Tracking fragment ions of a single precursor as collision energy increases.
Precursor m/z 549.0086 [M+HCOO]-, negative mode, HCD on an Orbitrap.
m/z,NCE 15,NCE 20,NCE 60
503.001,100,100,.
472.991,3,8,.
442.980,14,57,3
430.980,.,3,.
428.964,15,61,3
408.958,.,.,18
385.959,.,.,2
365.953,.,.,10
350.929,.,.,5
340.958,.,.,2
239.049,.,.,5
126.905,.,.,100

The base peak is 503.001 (C17H14F2IN4O4-) when the collision energy is low and 126.905 (I-) when it is high.
Formula: C17H15F2IN4O4
Smiles: Cn1c(=O)c(F)c(Nc2ccc(I)cc2F)c2c(=O)n(CC(O)CO)cnc21
